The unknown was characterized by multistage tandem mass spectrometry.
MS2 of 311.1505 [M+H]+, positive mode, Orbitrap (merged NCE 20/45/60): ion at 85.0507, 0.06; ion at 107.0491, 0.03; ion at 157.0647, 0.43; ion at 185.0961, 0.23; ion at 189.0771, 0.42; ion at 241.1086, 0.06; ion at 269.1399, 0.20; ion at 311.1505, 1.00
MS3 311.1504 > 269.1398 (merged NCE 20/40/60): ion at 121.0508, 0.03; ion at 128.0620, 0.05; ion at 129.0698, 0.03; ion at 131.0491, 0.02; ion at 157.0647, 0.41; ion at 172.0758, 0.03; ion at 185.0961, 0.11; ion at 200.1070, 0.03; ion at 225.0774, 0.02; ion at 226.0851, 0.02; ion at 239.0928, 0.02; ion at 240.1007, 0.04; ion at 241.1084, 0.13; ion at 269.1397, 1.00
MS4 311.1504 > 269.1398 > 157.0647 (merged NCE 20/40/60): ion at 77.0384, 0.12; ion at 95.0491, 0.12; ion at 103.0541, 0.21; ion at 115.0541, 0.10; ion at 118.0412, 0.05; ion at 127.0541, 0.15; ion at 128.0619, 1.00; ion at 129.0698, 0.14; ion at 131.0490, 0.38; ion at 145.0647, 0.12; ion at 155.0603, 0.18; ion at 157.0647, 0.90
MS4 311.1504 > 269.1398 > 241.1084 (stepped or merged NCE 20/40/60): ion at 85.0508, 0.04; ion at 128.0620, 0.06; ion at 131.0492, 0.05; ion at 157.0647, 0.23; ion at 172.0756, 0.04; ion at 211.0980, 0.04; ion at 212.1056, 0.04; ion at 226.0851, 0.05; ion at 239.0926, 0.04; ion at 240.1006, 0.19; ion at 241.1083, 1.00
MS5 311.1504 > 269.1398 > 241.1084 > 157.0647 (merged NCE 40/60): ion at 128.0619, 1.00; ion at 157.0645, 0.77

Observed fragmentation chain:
C17H19N4O2+ -(C2H2O)-> C15H17N4O+ -(C4H8N4)-> C11H9O+
C17H19N4O2+ -(C2H2O)-> C15H17N4O+ -(C2H4)-> C13H13N4O+ -(C2H4N4)-> C11H9O+
Q: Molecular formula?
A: C17H18N4O2
Q: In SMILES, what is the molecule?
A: CCOc1ccc(C2C3=C(CCCC3=O)Nc3ncnn32)cc1
Q: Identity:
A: 9-(4-ethoxyphenyl)-5,6,7,9-tetrahydro[1,2,4]triazolo[5,1-b]quinazolin-8(4H)-one
